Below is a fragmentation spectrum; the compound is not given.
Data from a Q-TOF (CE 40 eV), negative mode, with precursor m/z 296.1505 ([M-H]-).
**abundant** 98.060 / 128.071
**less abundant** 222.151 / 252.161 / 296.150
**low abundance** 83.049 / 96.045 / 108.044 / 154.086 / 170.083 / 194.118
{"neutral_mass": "297.1576", "precursor_ion": "C15H22NO5-", "fragments": "252.161 C14H22NO3-, 222.151 C13H20NO2-, 170.083 C8H12NO3-, 128.071 C6H10NO2-, 98.060 C5H8NO-", "neutral_losses": "CO2 (carbon dioxide) to 252.161", "formula": "C15H23NO5", "rdbe": "5", "groups": "carboxylic acid, amide", "smiles": "CC1CC(C(=O)NCC2CCC(C3CC3)O2)OC1C(=O)O"}
